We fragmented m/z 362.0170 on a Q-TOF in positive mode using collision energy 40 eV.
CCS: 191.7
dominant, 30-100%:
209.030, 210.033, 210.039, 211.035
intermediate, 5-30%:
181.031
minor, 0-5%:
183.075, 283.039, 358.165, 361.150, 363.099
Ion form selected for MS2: [M+H]+. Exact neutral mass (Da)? 361.0096. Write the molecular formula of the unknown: C12H16BrN3O3S. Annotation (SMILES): Cc1c(C(=O)N2CCC(N)C2)cc(Br)cc1S(N)(=O)=O.
